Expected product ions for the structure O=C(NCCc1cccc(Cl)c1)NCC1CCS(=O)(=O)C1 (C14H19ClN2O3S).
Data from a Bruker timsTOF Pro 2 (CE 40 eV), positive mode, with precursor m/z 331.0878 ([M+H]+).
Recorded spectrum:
69.070 33
103.054 57
133.032 999
139.031 197
150.059 231
